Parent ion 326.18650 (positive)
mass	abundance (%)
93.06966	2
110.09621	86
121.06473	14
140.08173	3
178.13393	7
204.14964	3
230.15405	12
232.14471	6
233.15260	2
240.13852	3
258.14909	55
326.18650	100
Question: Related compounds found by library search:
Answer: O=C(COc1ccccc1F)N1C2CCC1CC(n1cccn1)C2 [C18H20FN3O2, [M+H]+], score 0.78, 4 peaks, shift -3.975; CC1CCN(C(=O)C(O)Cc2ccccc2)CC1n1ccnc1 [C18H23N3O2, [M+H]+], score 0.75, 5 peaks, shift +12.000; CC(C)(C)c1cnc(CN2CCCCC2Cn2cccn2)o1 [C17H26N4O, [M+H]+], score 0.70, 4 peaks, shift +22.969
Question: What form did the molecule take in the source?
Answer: [M+H]+
Question: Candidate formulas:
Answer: C19H23N3O2 (+0.6 ppm), C12H23N9S (-1.5 ppm), C14H24ClN7 (+3.2 ppm), C17H28NO3P (-4.5 ppm); 13 CHNOPSFCl formulas within 5 ppm
Question: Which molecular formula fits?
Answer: C19H23N3O2
Question: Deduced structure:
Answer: CC(Oc1ccccc1)C(=O)N1C2CCC1CC(n1cccn1)C2
Question: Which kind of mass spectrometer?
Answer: Orbitrap ID-X
Question: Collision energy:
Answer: NCE 20
